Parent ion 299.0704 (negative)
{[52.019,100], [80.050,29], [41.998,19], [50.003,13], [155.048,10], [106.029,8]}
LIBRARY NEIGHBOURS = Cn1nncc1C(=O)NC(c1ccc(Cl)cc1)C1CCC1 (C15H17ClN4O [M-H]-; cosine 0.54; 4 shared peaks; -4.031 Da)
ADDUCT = [M-H]-
CANDIDATE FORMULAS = C15H13ClN4O (-0.4 ppm), C13H9FN6O2 (+1.9 ppm), C13H17FN2OS2 (+3.5 ppm); 29 CHNOPSFCl formulas within 5 ppm
FORMULA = C15H13ClN4O
FRAGMENTS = 80.050 C5H6N-, 52.019 C3H2N-, 41.998 CNO-
DIAGNOSTIC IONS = 41.998 = cyanate
SMILES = N#CC1(CC(=O)Nc2ccn(-c3ccccc3Cl)n2)CC1
INSTRUMENT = Orbitrap ID-X
COLLISION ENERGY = 60% (normalized)
